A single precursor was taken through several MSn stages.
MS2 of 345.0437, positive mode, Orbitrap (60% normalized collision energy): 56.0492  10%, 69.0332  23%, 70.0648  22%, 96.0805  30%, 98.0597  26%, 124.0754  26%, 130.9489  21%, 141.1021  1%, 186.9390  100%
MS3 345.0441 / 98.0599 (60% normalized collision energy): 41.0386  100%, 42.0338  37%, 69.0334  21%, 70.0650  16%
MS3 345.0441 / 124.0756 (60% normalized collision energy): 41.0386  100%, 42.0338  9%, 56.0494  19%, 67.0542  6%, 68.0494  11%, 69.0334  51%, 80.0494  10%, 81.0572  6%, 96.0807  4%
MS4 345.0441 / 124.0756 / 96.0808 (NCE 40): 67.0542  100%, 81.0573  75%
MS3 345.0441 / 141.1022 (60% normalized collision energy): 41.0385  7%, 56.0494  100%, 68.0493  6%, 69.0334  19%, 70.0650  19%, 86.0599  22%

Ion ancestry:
C13H18BrN2O4+, minus C8H10BrNO3 gives C5H8NO+
C13H18BrN2O4+, minus C6H8BrNO3 gives C7H10NO+, minus CO gives C6H10N+
C13H18BrN2O4+, minus C6H5BrO3 gives C7H13N2O+
Q: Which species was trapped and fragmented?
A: [M+H]+
Q: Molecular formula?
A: C13H17BrN2O4
Q: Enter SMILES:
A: Cc1cc(C(=O)NCC(O)CN2CCCC2=O)oc1Br
